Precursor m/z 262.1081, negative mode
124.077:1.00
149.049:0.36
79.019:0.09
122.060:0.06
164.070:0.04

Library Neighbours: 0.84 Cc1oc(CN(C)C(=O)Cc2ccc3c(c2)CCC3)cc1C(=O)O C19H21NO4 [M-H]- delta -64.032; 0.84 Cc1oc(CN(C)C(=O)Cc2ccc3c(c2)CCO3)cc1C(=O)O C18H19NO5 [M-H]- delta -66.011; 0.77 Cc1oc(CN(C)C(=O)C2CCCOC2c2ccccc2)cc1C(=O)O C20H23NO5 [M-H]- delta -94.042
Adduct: [M-H]-
Neutral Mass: 263.1158
Formula: C14H17NO4
Precursor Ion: C14H16NO4-
Fragments: 164.070 C9H10NO2-, 149.049 C8H7NO2-, 124.077 C7H10NO-, 122.060 C7H8NO-, 79.019 C5H3O-
Rdbe: 7
Smiles: c1c(CN(C)C(=O)C2CC=CC2)oc(C)c1C(=O)O
Instrument: Bruker timsTOF Pro 2
Collision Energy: 40 eV
Ccs: 182.4
